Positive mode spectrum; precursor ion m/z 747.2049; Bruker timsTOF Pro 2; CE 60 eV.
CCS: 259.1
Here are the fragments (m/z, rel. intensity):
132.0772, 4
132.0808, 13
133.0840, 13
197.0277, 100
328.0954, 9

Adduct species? [2M+H]+. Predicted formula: C19H19NO5S. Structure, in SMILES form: CS(=O)(=O)Cc1cccc(C(=O)N2Cc3ccccc3CC2C(=O)O)c1.
